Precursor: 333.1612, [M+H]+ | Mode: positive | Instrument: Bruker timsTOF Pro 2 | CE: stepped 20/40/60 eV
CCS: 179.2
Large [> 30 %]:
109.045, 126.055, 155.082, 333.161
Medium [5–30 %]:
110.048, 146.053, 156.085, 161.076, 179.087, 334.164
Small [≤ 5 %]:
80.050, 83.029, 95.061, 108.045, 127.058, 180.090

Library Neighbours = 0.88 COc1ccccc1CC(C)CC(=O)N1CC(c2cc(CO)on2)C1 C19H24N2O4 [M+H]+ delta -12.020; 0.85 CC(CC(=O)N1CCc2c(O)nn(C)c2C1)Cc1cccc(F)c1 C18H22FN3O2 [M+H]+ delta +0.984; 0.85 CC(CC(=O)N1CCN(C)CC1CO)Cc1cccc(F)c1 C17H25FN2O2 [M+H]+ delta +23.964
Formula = C18H21FN2O3
Fragments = 179.087 C11H12FO+, 161.076 C11H10F+, 155.082 C7H11N2O2+, 126.055 C6H8NO2+, 109.045 C7H6F+
Diagnostic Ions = 109.045 = fluorobenzyl
Groups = amide; alcohol; benzene ring; aryl fluoride
Smiles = O=C(CC(C)Cc1cccc(F)c1)N1CC(c2cc(CO)on2)C1
Name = 4-(3-fluorophenyl)-1-{3-[5-(hydroxymethyl)-1,2-oxazol-3-yl]azetidin-1-yl}-3-methylbutan-1-one
